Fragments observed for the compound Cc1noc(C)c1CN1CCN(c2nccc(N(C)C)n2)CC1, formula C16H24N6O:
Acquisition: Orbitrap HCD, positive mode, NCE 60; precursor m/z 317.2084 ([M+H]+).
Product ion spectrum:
|Product m/z|Intensity|
|---:|---:|
|43.0176|56|
|68.0491|1000|
|110.0597|229|
|139.0976|133|
|151.0976|32|
|165.1134|384|
|208.1559|30|
